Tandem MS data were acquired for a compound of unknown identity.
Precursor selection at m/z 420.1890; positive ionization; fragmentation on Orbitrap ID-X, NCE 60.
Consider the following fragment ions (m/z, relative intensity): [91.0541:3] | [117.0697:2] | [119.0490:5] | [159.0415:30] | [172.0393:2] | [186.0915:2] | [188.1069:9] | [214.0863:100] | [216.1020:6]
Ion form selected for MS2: [M+H]+
Neutral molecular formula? C22H24F3N3O2
Proposed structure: CNC(=O)N1CCCC(c2cccc(C(=O)NCc3ccc(C(F)(F)F)cc3)c2)C1
Record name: N-METHYL-3-[3-({[4-(TRIFLUOROMETHYL)PHENYL]METHYL}CARBAMOYL)PHENYL]PIPERIDINE-1-CARBOXAMIDE
